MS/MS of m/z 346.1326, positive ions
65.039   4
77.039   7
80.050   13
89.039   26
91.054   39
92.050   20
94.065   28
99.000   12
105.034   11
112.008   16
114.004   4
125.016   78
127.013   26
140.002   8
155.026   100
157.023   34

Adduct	[M+H]+
Candidate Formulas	C13H17F2N5O4 (+1.3 ppm), C18H20ClN3O2 (+2.7 ppm), C11H22F3N5S2 (-4.5 ppm), C10H24ClN5O4S (+4.6 ppm); 66 CHNOPSFCl formulas within 10 ppm
Formula	C18H20ClN3O2
Groups	lactam; methoxy; secondary amine; benzene ring; pyridine; aryl chloride
Smiles	COc1ccc(Cl)c(CNC2CC(=O)N(C)C2c2cccnc2)c1
Instrument	Bruker timsTOF Pro 2
Collision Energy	60 eV
Ccs	177.4
